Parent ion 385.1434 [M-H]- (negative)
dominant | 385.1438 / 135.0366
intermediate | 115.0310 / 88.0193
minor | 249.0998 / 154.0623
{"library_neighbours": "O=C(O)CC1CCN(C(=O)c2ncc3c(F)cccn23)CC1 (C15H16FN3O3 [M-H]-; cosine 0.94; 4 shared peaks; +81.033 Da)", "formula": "C18H19FN6O3", "precursor_ion": "C18H18FN6O3-", "fragments": "135.0366 C7H4FN2-", "smiles": "Cn1c(N2CCC(NC(=O)c3ncc4c(F)cccn34)C2)cc(=O)n(C)c1=O", "instrument": "Bruker timsTOF Pro 2", "collision_energy": "20/40/60 eV combined", "ccs": "196.2"}
